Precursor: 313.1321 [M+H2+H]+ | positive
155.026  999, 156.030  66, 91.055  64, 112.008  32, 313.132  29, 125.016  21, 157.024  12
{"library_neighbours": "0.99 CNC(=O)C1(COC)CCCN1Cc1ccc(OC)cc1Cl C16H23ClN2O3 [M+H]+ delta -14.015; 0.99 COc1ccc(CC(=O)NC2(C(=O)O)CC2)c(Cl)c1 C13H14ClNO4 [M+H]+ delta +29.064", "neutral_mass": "310.1084", "formula": "C15H19ClN2O3", "smiles": "CCOc1cc(Cl)ccc1C(=O)N1CCNC(=O)CC1C", "instrument": "Bruker timsTOF Pro 2", "collision_energy": "20/40/60 eV combined", "ccs": "168.3"}
